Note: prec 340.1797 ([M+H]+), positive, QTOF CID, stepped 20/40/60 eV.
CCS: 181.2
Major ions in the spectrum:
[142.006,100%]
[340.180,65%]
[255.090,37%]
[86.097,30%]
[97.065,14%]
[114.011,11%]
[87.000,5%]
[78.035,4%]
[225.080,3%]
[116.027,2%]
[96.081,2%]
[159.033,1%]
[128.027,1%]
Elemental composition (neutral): C17H26ClN3O2. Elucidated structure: Cn1cc(Cl)cc1C(=O)NCC1(N2CCCCC2)CCOCC1. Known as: 4-chloro-1-methyl-N-{[4-(piperidin-1-yl)oxan-4-yl]methyl}-1H-pyrrole-2-carboxamide.
